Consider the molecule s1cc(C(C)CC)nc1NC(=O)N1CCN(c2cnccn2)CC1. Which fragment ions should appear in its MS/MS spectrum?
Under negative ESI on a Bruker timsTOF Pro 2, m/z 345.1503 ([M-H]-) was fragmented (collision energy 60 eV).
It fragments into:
**> 30 %** 94.041 [C4H4N3-]
**5–30 %** 97.994 [C3H2N2S-]	108.058 [C5H6N3-]	163.099 [C8H11N4-]
**≤ 5 %** 93.047 [C5H5N2-]	113.042	120.056 [C6H6N3-]
